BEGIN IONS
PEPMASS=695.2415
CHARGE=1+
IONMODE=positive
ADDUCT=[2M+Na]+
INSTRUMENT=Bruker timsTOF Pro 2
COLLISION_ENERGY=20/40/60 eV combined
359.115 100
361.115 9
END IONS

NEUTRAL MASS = 336.1256
FORMULA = C15H20N4O3S
PRECURSOR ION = C30H40N8NaO6S2+
